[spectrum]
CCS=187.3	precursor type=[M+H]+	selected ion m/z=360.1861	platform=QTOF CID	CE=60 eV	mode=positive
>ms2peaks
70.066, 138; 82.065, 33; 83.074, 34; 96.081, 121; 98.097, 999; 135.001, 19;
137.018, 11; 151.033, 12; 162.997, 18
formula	C18H25N5OS
smiles	CN1CCC(N2CCC(N(C)C(=O)c3nc4cccnc4s3)C2)CC1
